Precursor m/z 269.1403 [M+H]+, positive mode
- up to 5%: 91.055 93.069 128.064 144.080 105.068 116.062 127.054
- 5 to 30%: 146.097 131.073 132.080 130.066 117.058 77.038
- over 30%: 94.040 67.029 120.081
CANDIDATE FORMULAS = C7H18ClFN8 (+1.2 ppm), C15H16N4O (+2.3 ppm), C13H21N2O2P (-3.9 ppm); 17 CHNOPSFCl formulas within 10 ppm
FORMULA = C15H16N4O
DIAGNOSTIC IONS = 91.055 = benzyl/tropylium; 77.038 = phenyl
RDBE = 10
GROUPS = amide; benzene ring
SMILES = Cc1ccc2c(c1)N(C(=O)c1nccnc1N)CCC2
INSTRUMENT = Bruker timsTOF Pro 2
COLLISION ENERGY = 60 eV
CCS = 157.1
